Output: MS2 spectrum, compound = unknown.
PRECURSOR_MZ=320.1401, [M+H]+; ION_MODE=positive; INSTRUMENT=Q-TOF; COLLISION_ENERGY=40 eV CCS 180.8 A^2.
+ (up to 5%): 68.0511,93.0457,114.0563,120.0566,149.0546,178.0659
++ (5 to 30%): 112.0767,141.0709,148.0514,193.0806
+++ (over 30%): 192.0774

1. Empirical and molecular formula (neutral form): C19H17N3O2
2. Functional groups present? aniline nitrogen; nitrile; benzene ring; morpholine
3. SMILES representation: N#Cc1nc(Cc2cccc3ccccc23)oc1N1CCOCC1
